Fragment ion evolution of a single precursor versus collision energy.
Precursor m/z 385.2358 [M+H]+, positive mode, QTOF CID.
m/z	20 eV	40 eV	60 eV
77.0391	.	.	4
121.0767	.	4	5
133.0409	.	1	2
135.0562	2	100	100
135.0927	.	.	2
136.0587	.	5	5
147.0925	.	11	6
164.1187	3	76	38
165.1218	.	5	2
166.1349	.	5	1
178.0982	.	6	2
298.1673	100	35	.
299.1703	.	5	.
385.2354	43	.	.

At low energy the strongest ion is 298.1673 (C16H20N5O+), but at high energy 135.0562 (C7H7N2O+) outgrows it.
Major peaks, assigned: 298.1673 C16H20N5O+, 164.1187 C9H14N3+, 147.0925 C9H11N2+, 135.0562 C7H7N2O+
Chemical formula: C20H28N6O2
Structure, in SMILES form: O=C(c1n[nH]c2c1CCC2)N1CCCC(c2[nH]ncc2CN2CCOCC2)C1
